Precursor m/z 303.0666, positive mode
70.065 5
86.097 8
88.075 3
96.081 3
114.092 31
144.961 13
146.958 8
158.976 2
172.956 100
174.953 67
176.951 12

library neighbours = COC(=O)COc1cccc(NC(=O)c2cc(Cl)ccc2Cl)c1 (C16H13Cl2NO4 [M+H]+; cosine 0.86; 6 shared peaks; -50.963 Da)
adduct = [M+H]+
candidate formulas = C13H16Cl2N2O2 (+1.5 ppm), C8H15FN2O7S (+3.1 ppm), C11H15ClN4O2S (-3.6 ppm), C14H8F2N4O2 (-7.3 ppm); 67 CHNOPSFCl formulas within 10 ppm
formula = C13H16Cl2N2O2
precursor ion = C13H17Cl2N2O2+
smiles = CN1CCOC(CNC(=O)c2ccc(Cl)cc2Cl)C1
instrument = Bruker timsTOF Pro 2
collision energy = 40 eV
ccs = 171.6
